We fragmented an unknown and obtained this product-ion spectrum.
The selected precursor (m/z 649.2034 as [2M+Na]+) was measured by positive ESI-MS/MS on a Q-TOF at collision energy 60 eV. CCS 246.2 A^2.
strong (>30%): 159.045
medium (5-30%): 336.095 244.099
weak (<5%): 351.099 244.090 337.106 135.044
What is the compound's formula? C16H15N3O4. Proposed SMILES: Cc1c(C(=O)N2CCOCC2c2ncon2)oc2ccccc12.
